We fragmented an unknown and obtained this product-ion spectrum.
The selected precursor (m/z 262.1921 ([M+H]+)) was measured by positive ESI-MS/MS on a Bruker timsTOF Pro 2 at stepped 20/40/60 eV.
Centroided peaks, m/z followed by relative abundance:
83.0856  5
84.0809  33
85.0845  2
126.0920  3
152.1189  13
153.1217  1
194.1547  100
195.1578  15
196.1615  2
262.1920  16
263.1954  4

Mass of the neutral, [M+H]+ basis: 262.1921 - 1.0073 = 261.1848 Da
Accurate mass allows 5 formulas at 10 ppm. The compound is C15H23N3O (+2.7 ppm, 6 rings plus double bonds).
Assign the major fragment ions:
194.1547 C12H20NO+, loss of C3H4N2
152.1189 C8H14N3+, loss of C7H10O
84.0809 C5H10N+, loss of C10H14N2O
83.0856 C6H11+, loss of C9H13N3O
Substructure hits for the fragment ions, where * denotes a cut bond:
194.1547 *CC1CCCN1C(=O)CC1CCCC1
152.1189 *N1CCCC1Cn1cccn1
84.0809 *CC1CCCN1*
83.0856 *CC1CCCC1
Final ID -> C1CCC(CC(=O)N2CCCC2Cn2cccn2)C1 | C15H23N3O
Configuration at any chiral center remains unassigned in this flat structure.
